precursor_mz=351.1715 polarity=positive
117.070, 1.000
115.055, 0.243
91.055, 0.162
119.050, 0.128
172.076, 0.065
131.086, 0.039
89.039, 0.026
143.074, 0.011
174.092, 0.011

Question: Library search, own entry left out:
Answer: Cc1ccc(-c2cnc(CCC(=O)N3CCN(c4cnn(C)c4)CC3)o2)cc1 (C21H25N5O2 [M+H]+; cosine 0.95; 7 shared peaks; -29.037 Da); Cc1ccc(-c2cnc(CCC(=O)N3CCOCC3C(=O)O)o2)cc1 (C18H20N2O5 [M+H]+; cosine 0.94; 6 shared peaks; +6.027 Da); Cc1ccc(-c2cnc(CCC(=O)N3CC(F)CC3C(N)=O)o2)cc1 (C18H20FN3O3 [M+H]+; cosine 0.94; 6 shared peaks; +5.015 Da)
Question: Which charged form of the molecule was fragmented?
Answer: [M+H]+
Question: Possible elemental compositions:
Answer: C14H28ClN4O2P (+1.1 ppm), C14H22N8OS (+1.4 ppm), C13H24ClFN6O2 (+2.6 ppm), C21H22N2O3 (+3.4 ppm), C10H24F2N4O7 (+8.3 ppm); 54 CHNOPSFCl formulas within 10 ppm
Question: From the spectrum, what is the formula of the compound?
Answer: C21H22N2O3
Question: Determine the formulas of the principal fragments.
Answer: 172.076 C11H10NO+, 119.050 C8H7O+, 91.055 C7H7+
Question: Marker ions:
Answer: 91.055 = benzyl/tropylium
Question: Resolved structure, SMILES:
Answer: COCc1ccc(NC(=O)CCc2ncc(-c3ccc(C)cc3)o2)cc1
Question: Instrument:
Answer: Bruker timsTOF Pro 2
Question: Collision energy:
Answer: 60 eV
Question: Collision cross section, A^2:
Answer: 196.4
